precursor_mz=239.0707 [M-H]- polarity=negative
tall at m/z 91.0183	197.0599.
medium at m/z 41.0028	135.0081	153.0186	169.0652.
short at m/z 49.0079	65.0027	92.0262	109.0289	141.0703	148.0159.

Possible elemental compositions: C9H13N4O2P (+1.5 ppm), C13H14F2S (-1.9 ppm), C15H12O3 (-2.8 ppm), C7H14ClFN4O2 (-4.0 ppm); 10 CHNOPSFCl formulas within 5 ppm. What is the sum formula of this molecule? C15H12O3. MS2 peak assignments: 197.0599 C13H9O2-, 169.0652 C12H9O-, 135.0081 C7H3O3-, 91.0183 C6H3O-, 41.0028 C2HO-. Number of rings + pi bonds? 10. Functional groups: ketone, phenol, benzene ring. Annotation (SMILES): O=C1CC(c2ccccc2)Oc2cc(O)ccc21. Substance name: 7-hydroxyflavanone. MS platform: Orbitrap ID-X. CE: 60% (normalized).
